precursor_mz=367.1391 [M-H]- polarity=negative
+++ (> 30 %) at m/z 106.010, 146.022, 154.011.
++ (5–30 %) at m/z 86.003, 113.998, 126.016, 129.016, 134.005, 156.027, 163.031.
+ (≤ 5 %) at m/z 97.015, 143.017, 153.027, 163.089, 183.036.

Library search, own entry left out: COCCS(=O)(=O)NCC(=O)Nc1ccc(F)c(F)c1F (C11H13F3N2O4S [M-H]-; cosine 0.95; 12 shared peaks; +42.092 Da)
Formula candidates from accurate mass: C17H19F3N4O2 (+1.0 ppm), C17H22F2N4OS (-5.1 ppm), C14H25F5O3S (+5.2 ppm), C14H20N6O6 (+5.3 ppm), C12H17F5N8 (-8.8 ppm); 86 CHNOPSFCl formulas within 10 ppm
What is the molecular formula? C17H19F3N4O2
Q: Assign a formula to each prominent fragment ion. 163.031 C8H4FN2O-; 154.011 C7H2F2NO-; 153.027 C7H3F2N2-; 146.022 C6H3F3N-; 134.005 C7HFNO-; 126.016 C6H2F2N-; 106.010 C6HFN-
Propose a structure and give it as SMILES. Cc1nn(C)c(C)c1CCC(=O)NCC(=O)Nc1ccc(F)c(F)c1F
Which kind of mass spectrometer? Bruker timsTOF Pro 2
Which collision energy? 60 eV
CCS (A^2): 182.0
